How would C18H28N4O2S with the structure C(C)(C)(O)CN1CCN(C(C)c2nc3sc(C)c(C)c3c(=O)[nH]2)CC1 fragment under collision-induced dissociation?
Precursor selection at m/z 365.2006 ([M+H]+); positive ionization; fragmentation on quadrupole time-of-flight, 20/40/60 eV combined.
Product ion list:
84.0814 (4, C5H10N+), 97.0767 (6, C5H9N2+), 98.0971 (3, C6H12N+), 111.0924 (12, C6H11N2+), 112.1006 (9, C6H12N2+), 126.0380 (5), 141.1396 (2, C8H17N2+), 154.0331 (11), 156.1268 (7, C8H16N2O+), 167.1551 (6, C10H19N2+), 185.1657 (74, C10H21N2O+), 189.0489 (4, C10H9N2S+), 207.0594 (42, C10H11N2OS+), 347.1901 (3, C18H27N4OS+), 365.2009 (100, C18H29N4O2S+)
CCS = 194.0
